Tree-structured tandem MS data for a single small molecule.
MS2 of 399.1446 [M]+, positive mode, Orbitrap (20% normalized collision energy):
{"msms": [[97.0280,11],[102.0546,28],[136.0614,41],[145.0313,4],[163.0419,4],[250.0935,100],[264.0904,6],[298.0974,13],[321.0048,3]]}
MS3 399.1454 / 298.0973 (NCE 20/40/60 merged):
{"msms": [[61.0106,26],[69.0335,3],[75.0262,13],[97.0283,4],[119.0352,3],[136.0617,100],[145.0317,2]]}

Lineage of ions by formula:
C15H23N6O5S+, minus C4H7NO2 gives C11H16N5O3S+
Q: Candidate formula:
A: C15H23N6O5S+
Q: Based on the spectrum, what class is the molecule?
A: 5-deoxyribonucleosides / 5-deoxy-5-thionucleosides
Q: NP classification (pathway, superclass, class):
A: Carbohydrates / Nucleosides / Purine nucleos(t)ides
Q: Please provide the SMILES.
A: C[S+](CCC(N)C(=O)O)CC1OC(n2cnc3c(N)ncnc32)C(O)C1O
Q: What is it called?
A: S-adenosyl-L-methionine
